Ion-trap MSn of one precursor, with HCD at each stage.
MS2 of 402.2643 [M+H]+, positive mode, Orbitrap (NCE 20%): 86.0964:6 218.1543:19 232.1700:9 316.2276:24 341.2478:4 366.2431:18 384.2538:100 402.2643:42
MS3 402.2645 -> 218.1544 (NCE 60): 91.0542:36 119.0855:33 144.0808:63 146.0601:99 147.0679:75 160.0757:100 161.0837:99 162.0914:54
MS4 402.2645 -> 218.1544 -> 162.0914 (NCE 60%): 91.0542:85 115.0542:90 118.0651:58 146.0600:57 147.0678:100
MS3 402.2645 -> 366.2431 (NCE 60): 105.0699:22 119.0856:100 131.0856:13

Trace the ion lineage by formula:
C24H36NO4+ -(H4O2)-> C24H32NO2+
{"formula": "C24H35NO4", "smiles": "CC1=CC2C=C(C)C(C)C3C(CC(C)C)NC(=O)C23OC(=O)C=CCC(O)CC1"}
